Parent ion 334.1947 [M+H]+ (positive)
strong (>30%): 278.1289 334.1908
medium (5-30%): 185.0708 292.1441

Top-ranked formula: C18H27N3OS. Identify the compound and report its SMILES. O=C(CC1CCCC1)N1CCN(Cc2nc(C3CC3)cs2)CC1. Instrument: Orbitrap ID-X. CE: NCE 20%.
